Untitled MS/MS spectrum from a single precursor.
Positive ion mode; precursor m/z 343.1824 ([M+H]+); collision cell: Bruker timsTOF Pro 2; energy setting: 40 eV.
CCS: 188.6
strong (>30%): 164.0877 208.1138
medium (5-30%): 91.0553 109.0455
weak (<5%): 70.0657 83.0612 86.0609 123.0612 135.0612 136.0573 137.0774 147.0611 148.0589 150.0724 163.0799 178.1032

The [M+H]+ assignment implies a neutral mass of 343.1824 - 1.0073 = 342.1751 Da.
Mass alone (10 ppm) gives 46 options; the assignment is C20H23FN2O2, error +2.2 ppm, RDBE 10.
Observed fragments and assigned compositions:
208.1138 C12H15FNO+, loss of C8H9NO
164.0877 C10H11FN+, loss of C10H13NO2
150.0724 C9H9FN+, loss of C11H15NO2
147.0611 C10H8F+, loss of C10H16N2O2
136.0573 C8H7FN+, loss of C12H17NO2
123.0612 C8H8F+, loss of C12H16N2O2
109.0455 C7H6F+, loss of C13H18N2O2; fluorobenzyl
Fragments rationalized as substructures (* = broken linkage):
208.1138 *C(C)N1CCOC(c2cccc(F)c2)C1
123.0612 *CC(*)c1cccc(F)c1
109.0455 *C(*)c1cccc(F)c1
Our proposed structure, CC(C(=O)NCc1ccccc1)N1CCOC(c2cccc(F)c2)C1, matches the formula C20H23FN2O2.
